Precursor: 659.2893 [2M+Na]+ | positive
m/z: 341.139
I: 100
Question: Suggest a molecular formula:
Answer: C16H19FN4O2
Question: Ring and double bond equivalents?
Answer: 9
Question: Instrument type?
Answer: Bruker timsTOF Pro 2
Question: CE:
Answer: stepped 20/40/60 eV
Question: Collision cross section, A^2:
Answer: 262.0
